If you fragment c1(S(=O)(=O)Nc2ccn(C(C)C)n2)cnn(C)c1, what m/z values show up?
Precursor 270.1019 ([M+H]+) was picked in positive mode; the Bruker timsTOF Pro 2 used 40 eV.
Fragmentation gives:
83.061 999 C4H7N2+
145.007 710 C4H5N2O2S+
82.040 687 C3H4N3+
83.048 673
94.041 640
162.078 305
129.013 198 C4H5N2OS+
110.073 171 C5H8N3+
146.006 153
135.067 115
97.040 106
136.088 83
125.095 78
147.022 77 C4H7N2O2S+
124.087 65 C6H10N3+
81.045 58 C4H5N2+
147.003 40
69.045 26 C3H5N2+
75.001 24
96.055 23
